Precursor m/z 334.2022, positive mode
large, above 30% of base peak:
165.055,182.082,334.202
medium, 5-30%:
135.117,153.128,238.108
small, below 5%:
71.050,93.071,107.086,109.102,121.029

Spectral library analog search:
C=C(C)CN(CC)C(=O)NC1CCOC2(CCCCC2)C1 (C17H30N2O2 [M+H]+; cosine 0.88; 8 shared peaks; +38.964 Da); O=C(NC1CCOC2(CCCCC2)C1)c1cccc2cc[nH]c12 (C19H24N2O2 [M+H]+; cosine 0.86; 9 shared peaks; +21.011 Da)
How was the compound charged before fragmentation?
[M+H]+
Identify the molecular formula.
C19H27NO4
Annotate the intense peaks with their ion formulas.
182.082 C9H12NO3+; 165.055 C9H9O3+; 153.128 C10H17O+
Rings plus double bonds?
7
Anyone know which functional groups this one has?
amide; alcohol; benzene ring
Deduced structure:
c1(OCCO)ccc(C(=O)NC2CCOC3(CCCCC3)C2)cc1
Which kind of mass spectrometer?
Bruker timsTOF Pro 2
Collision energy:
20 eV
Collision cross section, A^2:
187.5
